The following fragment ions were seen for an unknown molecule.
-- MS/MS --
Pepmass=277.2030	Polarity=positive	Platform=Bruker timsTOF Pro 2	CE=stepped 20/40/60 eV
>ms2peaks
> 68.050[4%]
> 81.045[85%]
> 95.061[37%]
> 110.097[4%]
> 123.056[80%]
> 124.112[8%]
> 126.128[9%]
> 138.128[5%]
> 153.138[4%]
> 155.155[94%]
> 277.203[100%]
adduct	[M+H]+
formula	C15H24N4O
smiles	CN1CCCC2(CCN(C(=O)CCc3c[nH]cn3)C2)C1
